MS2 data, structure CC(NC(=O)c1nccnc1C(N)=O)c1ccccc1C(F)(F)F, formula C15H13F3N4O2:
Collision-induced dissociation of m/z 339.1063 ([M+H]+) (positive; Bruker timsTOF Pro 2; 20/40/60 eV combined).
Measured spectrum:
strong (>30%): 133.0452 [C9H6F+] 150.0304 [C6H4N3O2+] 153.0515 [C9H7F2+] 173.0578 [C9H8F3+]
medium (5-30%): 79.0290 [C4H3N2+] 122.0350 [C5H4N3O+] 167.0571 [C6H7N4O2+] 322.0798 [C15H11F3N3O2+] 339.1064 [C15H14F3N4O2+]
weak (<5%): 94.0400 [C4H4N3+] 190.0843 [C9H11F3N+]
Collision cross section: 170.1
